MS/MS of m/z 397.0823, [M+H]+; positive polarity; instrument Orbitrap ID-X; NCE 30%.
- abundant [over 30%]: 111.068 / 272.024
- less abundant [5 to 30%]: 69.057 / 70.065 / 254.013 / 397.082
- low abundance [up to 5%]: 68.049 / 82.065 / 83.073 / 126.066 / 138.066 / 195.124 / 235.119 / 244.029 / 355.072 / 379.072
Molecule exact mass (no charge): 396.0756
Determine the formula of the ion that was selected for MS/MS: C17H19Cl2N4O3+
Which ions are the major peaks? 272.024 C12H12Cl2NO2+; 254.013 C12H10Cl2NO+; 138.066 C6H8N3O+; 70.065 C4H8N+; 69.057 C4H7N+
m/z 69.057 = C4H7N+
Loss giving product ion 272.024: C5H7N3O
Which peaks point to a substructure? 70.065 = pyrrolinium (proline/pyrrolidine immonium)
What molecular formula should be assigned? C17H18Cl2N4O3
RDBE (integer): 10
Structural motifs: amide; benzene ring; pyrrolidine; pyrazole; aryl chloride
Proposed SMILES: CC(=O)Nc1cnn(C2CCN(C(=O)COc3ccc(Cl)cc3Cl)C2)c1
